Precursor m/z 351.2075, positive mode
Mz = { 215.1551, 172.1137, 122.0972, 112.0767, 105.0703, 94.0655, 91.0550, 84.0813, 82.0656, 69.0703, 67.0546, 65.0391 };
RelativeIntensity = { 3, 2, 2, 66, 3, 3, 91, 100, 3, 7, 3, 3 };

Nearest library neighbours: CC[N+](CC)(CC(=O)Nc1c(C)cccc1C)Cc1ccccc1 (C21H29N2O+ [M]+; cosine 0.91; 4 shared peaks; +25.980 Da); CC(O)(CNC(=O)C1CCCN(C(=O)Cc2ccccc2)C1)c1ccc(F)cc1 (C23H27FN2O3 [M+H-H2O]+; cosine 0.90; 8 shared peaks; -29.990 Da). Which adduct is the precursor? [M+H]+. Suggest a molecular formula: C22H26N2O2. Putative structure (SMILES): Cc1ccc(C)c(NC(=O)C2CCCN(C(=O)Cc3ccccc3)C2)c1. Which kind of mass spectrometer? Bruker timsTOF Pro 2. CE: 60 eV. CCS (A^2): 184.7.
